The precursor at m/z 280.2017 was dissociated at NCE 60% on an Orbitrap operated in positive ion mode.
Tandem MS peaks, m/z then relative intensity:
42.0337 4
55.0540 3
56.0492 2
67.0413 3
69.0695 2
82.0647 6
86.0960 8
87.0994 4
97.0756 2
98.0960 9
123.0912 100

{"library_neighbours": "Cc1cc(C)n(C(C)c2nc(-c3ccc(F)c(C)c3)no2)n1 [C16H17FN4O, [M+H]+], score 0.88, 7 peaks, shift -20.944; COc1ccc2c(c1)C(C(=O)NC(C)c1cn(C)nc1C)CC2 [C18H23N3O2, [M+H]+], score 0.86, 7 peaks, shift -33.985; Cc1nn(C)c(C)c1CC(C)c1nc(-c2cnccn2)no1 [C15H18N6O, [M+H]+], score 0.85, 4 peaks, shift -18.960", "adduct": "[M+H]+", "neutral_mass": "279.1947", "formula": "C15H25N3O2", "fragments": "123.0912 C7H11N2+; 98.0960 C6H12N+; 86.0960 C5H12N+", "groups": "amide, alcohol, pyrrolidine, pyrazole", "smiles": "CCC1CN(C(=O)CC(C)c2c(C)n[nH]c2C)CC1O"}
